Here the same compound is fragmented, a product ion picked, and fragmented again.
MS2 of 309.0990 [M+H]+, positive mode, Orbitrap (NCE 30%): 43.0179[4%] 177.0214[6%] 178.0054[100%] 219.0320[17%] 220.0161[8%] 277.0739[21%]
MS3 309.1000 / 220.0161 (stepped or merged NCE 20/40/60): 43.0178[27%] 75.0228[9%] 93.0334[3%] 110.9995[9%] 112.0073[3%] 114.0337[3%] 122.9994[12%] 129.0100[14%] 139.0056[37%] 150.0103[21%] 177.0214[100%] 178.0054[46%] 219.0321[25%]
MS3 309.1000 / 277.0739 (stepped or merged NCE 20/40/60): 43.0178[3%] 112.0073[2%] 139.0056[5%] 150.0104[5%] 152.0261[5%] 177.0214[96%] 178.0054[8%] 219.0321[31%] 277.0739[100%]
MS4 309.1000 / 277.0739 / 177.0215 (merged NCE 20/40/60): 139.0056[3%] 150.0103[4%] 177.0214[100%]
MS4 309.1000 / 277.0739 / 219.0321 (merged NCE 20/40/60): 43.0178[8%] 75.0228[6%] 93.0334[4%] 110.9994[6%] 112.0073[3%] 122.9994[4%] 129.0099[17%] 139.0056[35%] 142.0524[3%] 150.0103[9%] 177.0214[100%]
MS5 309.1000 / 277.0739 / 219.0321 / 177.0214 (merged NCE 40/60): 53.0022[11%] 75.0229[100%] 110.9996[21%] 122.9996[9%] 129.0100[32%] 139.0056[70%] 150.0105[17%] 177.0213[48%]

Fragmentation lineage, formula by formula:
C15H18ClN2O3+, minus C4H11NO gives C11H7ClNO2+
C15H18ClN2O3+, minus CH4O gives C14H14ClN2O2+, minus C5H8O2 gives C9H6ClN2+
C15H18ClN2O3+, minus CH4O gives C14H14ClN2O2+, minus C3H6O gives C11H8ClN2O+, minus C2H2O gives C9H6ClN2+
Formula	C15H17ClN2O3
Smiles	c1(-c2noc(C)c2C(=O)NC(C)COC)ccccc1Cl
Name	3-(2-chlorophenyl)-N-(1-methoxypropan-2-yl)-5-methyl-1,2-oxazole-4-carboxamide
